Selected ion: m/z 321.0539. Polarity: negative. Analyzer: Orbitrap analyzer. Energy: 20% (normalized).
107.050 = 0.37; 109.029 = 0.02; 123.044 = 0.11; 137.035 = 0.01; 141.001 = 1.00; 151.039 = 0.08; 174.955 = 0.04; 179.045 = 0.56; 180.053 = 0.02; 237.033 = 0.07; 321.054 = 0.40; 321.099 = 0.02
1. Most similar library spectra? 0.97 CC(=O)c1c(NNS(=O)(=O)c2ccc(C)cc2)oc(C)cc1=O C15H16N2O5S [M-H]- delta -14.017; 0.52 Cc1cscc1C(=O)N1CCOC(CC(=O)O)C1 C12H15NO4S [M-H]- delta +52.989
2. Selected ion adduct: [M-H]-
3. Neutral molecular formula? C14H14N2O5S
4. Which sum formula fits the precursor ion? C14H13N2O5S-
5. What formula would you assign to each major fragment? 179.045 C8H7N2O3-; 151.039 C8H7O3-; 141.001 C6H5O2S-
6. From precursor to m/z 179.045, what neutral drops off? C6H6O2S
7. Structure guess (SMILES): CC(=NNS(=O)(=O)c1ccccc1)c1c(O)cc(C)oc1=O
8. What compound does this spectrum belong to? N'-[1-(4-hydroxy-6-methyl-2-oxo-2H-pyran-3-yl)ethylidene]benzenesulfonohydrazide
